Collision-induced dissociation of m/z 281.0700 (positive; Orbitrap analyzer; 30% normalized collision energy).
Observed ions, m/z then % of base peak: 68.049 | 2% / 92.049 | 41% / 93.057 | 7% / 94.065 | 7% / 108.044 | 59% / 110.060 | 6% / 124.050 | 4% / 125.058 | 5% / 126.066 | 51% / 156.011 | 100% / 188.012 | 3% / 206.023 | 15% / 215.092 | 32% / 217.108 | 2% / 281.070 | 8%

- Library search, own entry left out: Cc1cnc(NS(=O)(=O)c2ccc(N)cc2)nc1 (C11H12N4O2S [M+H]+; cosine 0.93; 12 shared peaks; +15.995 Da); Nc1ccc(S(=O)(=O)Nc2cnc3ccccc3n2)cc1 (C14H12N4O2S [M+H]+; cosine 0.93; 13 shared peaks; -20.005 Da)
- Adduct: [M+H]+
- Possible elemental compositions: C9H14FN2O5P (+1.0 ppm), C11H12N4O3S (-1.0 ppm), C10H16O7S (+3.7 ppm), C6H15F3N4OS2 (-4.3 ppm); 22 CHNOPSFCl formulas within 5 ppm
- Neutral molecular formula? C11H12N4O3S
- What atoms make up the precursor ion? C11H13N4O3S+
- Which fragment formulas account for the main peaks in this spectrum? 156.011 C6H6NO2S+, 126.066 C5H8N3O+, 92.049 C6H6N+
- Exam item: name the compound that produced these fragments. sulfameter
- SMILES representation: COc1cnc(NS(=O)(=O)c2ccc(N)cc2)nc1
